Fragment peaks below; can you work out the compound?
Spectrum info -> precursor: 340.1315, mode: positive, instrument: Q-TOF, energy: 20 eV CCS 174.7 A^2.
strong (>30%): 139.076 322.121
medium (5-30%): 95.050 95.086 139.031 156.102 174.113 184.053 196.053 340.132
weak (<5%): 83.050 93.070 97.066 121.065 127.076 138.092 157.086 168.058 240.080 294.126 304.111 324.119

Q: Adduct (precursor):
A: [M+H]+
Q: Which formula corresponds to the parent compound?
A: C17H22ClNO4
Q: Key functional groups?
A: carboxylic acid; amide; benzene ring; aryl chloride
Q: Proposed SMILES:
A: Cc1cccc(CC(=O)NCC(C(=O)O)C2CCOCC2)c1Cl
Q: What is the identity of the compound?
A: 3-[2-(2-chloro-3-methylphenyl)acetamido]-2-(oxan-4-yl)propanoic acid
